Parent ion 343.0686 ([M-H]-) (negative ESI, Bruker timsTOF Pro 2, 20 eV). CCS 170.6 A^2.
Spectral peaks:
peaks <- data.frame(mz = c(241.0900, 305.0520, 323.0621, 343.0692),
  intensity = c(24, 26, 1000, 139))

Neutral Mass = 344.0755
Formula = C13H14F2N4O3S
Precursor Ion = C13H13F2N4O3S-
Groups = sulfonamide; benzene ring; aryl fluoride
Smiles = Cc1n[nH]c(C2OCCC2NS(=O)(=O)c2ccc(F)cc2F)n1
